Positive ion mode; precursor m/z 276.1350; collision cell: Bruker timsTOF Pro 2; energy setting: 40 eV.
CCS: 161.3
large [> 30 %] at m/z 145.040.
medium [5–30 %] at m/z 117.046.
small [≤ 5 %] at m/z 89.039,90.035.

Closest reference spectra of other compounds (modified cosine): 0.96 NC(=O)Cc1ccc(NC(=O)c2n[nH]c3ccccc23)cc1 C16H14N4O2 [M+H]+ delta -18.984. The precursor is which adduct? [M+H]+. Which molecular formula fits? C14H17N3O3. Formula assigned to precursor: C14H18N3O3+. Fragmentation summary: 145.040 C8H5N2O+; 117.046 C7H5N2+. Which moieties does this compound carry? carboxylic acid, amide, benzene ring, pyrazole. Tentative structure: CCC(C)N(CC(=O)O)C(=O)c1n[nH]c2ccccc12.
